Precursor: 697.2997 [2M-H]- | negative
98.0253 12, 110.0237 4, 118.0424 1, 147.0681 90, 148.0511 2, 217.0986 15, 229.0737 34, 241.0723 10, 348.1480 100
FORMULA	C19H19N5O2
FRAGMENTS	348.1480 C19H18N5O2-; 229.0737 C11H9N4O2-; 217.0986 C12H13N2O2-; 147.0681 C7H7N4-; 98.0253 C4H4NO2-
GROUPS	amide, lactam, benzene ring, pyridine, imidazole
SMILES	O=C(NCc1nc2cccnc2[nH]1)C1CC(=O)N(Cc2ccccc2)C1
INSTRUMENT	Bruker timsTOF Pro 2
COLLISION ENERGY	60 eV
CCS	247.8
